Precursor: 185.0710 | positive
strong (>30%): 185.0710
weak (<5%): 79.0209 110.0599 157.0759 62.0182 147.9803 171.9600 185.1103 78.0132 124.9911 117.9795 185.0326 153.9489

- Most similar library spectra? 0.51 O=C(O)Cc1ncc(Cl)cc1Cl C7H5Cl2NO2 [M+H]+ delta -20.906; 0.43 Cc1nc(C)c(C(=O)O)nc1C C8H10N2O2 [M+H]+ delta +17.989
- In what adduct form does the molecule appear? [M+H-H2O]+
- Neutral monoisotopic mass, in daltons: 202.0742
- Determine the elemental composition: C11H10N2O2
- Substructures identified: carboxylic acid, pyridine
- Best-matching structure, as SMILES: O=C(O)c1cccn1Cc1ccccn1
- Name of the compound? 1-(pyridin-2-ylmethyl)-1H-pyrrole-2-carboxylic acid
- Instrument: Orbitrap ID-X
- CE: NCE 20%
